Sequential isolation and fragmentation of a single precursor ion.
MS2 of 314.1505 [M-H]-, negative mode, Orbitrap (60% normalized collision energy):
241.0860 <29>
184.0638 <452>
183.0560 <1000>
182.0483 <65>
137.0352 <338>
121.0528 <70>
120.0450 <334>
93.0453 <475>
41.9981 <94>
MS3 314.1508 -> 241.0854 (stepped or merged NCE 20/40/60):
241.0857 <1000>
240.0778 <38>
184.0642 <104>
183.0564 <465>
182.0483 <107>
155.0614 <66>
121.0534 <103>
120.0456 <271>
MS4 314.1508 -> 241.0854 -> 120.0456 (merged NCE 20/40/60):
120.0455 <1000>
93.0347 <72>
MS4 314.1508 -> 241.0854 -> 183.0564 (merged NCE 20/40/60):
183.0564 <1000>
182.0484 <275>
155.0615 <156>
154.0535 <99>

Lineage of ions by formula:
C17H20N3O3- -(C4H9O)-> C13H11N3O2- -(C6H5N2O)-> C7H6NO-
C17H20N3O3- -(C4H9O)-> C13H11N3O2- -(C2H4NO)-> C11H7N2O-
{"formula": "C17H21N3O3", "smiles": "CCOc1ccc(Nc2ncccc2C(=O)NCC(C)O)cc1"}
